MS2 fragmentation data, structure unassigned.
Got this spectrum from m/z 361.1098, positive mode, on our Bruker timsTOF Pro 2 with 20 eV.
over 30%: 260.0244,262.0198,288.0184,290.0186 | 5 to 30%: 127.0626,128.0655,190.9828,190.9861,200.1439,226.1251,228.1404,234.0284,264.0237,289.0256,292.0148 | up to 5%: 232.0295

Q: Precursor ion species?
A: [M+H]+
Q: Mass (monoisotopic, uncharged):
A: 360.1007
Q: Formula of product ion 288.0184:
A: C12H12Cl2NO3+
Q: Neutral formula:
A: C16H22Cl2N2O3
Q: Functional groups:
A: amide; benzene ring; aryl chloride
Q: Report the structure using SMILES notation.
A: CC(Oc1ccc(Cl)cc1Cl)C(=O)N(C)CC(=O)NC(C)(C)C
